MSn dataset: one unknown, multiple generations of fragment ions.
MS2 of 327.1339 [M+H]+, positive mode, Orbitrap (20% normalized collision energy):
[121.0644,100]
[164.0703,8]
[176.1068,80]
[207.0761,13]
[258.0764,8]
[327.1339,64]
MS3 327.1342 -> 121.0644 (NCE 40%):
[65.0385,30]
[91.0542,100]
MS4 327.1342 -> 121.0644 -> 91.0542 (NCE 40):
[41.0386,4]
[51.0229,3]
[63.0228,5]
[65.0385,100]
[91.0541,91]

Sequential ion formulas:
C18H19N2O4+ -(C10H10N2O3)-> C8H9O+ -(CH2O)-> C7H7+
{"formula": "C18H18N2O4", "smiles": "COc1ccccc1CN(C(=O)c1cncc(C(=O)O)c1)C1CC1"}
